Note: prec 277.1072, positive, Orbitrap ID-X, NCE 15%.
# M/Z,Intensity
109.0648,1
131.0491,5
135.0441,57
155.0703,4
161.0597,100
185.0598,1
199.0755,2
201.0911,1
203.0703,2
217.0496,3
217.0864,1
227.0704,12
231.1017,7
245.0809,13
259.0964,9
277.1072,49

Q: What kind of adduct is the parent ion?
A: [M+H]+
Q: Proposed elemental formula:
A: C15H16O5
Q: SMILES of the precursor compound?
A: COC1=CC(=O)OC(CCc2ccc3c(c2)OCO3)C1
Q: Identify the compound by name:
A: Dihydromethysticin
